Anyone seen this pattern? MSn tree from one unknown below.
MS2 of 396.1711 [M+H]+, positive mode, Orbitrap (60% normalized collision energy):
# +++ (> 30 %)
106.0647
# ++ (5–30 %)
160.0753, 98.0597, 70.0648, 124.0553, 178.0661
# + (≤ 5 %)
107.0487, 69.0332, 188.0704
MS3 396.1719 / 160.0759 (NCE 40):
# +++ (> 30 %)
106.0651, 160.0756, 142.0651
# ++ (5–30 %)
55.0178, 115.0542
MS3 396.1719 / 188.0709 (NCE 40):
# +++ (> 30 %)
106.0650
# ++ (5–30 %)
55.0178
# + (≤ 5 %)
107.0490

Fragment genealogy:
C22H23FN3O3+, minus C12H13FN2O2 gives C10H10NO+
C22H23FN3O3+, minus C11H13FN2O gives C11H10NO2+
Q: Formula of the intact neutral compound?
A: C22H22FN3O3
Q: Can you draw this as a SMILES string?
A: c1ccc(N2CC(C(=O)Nc3ccc(CN4CCCC4=O)cc3)CC2=O)c(F)c1
